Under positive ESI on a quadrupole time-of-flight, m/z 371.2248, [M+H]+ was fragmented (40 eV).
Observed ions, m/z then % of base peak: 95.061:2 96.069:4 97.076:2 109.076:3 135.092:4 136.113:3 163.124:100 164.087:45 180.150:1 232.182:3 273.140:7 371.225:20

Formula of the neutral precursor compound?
C21H27FN4O
Which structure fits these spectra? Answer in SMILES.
Cn1ccnc1CC1CCN(C2CCCN(c3cccc(F)c3)C2=O)CC1
Any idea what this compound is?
1'-(3-fluorophenyl)-4-[(1-methyl-1H-imidazol-2-yl)methyl]-[1,3'-bipiperidin]-2'-one
